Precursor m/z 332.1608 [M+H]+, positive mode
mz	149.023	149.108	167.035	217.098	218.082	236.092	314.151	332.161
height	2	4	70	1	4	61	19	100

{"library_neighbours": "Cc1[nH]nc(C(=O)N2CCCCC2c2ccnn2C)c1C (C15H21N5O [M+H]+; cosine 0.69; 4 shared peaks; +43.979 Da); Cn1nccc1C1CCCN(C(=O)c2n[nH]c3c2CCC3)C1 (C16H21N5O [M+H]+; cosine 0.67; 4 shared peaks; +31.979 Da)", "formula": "C17H21N3O4", "fragments": "314.151 C17H20N3O3+, 236.092 C12H14NO4+, 218.082 C12H12NO3+, 167.035 C8H7O4+, 149.108 C9H13N2+", "groups": "carboxylic acid; amide; pyrrolidine; furan; pyrazole", "smiles": "CCc1oc(C(=O)N2CCCC2c2cnn(C)c2C)cc1C(=O)O", "name": "5-[2-(1,5-dimethyl-1H-pyrazol-4-yl)pyrrolidine-1-carbonyl]-2-ethylfuran-3-carboxylic acid", "instrument": "Bruker timsTOF Pro 2", "collision_energy": "20 eV", "ccs": "187.9"}
